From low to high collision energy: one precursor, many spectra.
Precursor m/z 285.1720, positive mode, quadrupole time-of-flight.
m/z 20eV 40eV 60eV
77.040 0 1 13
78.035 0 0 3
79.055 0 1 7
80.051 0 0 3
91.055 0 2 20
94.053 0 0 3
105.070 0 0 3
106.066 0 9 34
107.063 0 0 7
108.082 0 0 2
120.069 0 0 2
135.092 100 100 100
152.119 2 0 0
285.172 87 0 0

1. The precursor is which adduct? [M+H]+
2. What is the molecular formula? C16H20N4O
3. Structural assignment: O=C(CCc1ccncc1)NCc1cc2n(n1)CCCC2
4. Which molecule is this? N-({4H,5H,6H,7H-pyrazolo[1,5-a]pyridin-2-yl}methyl)-3-(pyridin-4-yl)propanamide
